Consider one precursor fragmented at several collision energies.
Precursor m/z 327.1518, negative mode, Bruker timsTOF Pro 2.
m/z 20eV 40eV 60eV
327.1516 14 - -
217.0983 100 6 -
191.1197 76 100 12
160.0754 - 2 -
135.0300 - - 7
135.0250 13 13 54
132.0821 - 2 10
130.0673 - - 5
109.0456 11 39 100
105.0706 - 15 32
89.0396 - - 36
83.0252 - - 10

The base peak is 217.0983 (C12H13N2O2-) when the collision energy is low and 109.0456 (C7H6F-) when it is high.
- Name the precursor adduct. [M-H]-
- Assigned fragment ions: 217.0983 C12H13N2O2-; 135.0250 C8H4FO-; 132.0821 C9H10N-; 109.0456 C7H6F-; 105.0706 C8H9-; 89.0396 C7H5-
- Which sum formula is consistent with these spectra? C19H21FN2O2
- Please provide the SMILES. CCc1ccc(CNC(=O)CNC(=O)Cc2cccc(F)c2)cc1
